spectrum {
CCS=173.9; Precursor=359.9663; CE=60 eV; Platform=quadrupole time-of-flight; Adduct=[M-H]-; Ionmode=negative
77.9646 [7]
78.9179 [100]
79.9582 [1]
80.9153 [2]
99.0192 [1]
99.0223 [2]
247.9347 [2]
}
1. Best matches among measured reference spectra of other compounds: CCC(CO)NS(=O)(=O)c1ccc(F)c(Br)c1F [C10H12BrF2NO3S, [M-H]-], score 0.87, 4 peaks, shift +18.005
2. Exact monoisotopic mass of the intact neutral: 360.9732
3. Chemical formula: C11H12BrN3O4S
4. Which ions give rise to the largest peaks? 78.9179 Br-; 77.9646 NO2S-
5. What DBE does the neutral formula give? 7
6. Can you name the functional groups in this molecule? sulfonamide; benzene ring; aryl bromide
7. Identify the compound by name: 2-bromo-5-methyl-N-[2-(5-oxo-2,5-dihydro-1,2,4-oxadiazol-3-yl)ethyl]benzene-1-sulfonamide
8. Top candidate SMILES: Cc1ccc(Br)c(S(=O)(=O)NCCc2nc(=O)o[nH]2)c1
